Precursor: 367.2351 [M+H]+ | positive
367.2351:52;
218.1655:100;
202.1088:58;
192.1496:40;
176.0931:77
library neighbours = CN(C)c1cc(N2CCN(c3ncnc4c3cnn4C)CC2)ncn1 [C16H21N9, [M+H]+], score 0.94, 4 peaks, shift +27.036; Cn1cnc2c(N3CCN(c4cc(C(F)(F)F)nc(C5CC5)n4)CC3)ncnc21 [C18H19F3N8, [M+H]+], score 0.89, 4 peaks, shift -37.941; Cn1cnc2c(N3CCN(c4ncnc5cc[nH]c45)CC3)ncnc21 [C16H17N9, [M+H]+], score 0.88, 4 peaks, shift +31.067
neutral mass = 366.2280
formula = C19H26N8
smiles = Cc1nc(N2CCN(c3ncnc4ncn(C)c34)CC2)cc(C(C)(C)C)n1
instrument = Orbitrap ID-X
collision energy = 45% (normalized)
